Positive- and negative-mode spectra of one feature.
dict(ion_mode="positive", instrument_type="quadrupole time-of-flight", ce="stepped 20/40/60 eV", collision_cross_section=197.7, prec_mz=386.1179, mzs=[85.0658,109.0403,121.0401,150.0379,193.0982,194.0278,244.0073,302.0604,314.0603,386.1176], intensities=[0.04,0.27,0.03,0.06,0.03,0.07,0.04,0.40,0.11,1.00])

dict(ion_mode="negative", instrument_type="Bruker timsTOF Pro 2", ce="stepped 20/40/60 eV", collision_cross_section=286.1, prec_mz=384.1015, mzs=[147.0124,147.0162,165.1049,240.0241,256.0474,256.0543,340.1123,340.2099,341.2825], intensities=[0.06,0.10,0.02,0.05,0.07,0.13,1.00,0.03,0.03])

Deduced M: 385.1106 from 386.1179 as [M+H]+; 385.1088 from 384.1015 as [M-H]-.
From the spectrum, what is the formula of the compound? C19H19N3O4S. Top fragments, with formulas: from the [M-H]- precursor, 340.1123 C18H18N3O2S-, 256.0543 C13H10N3OS-, 240.0241 C12H6N3OS-, 147.0162 C8H5NS-. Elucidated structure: Cc1c(C(=O)Nc2ccc3sc(C(=O)O)cc3c2)cnn1C1CCOCC1.
